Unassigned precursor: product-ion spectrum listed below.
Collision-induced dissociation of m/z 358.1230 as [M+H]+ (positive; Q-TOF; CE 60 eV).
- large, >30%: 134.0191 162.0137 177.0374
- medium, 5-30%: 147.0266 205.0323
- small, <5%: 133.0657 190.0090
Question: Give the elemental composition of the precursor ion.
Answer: C18H20N3O3S+
Question: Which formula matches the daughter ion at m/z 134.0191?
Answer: C8H6S+
Question: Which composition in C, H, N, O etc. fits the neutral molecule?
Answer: C18H19N3O3S
Question: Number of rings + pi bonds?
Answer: 11
Question: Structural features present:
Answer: amide, methoxy, benzene ring, piperidine, thiophene
Question: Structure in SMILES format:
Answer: COc1ccc2sc(C(=O)N3CCCCC3c3ncon3)c(C)c2c1
